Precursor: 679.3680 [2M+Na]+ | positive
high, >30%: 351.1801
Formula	C18H24N4O2
Instrument	Bruker timsTOF Pro 2
Collision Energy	stepped 20/40/60 eV
Ccs	266.9
